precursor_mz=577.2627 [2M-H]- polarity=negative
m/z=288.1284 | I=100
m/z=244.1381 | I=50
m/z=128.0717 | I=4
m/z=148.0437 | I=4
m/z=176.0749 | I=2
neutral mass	289.1348
formula	C13H23NO4S
groups	carboxylic acid; sulfonamide; pyrrolidine
name	rac-(3R,4R)-1-cyclohexylmethanesulfonyl-4-methylpyrrolidine-3-carboxylic acid
smiles	O=C(O)C1CN(S(=O)(=O)CC2CCCCC2)CC1C
instrument	Bruker timsTOF Pro 2
collision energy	20/40/60 eV combined
ccs	232.7
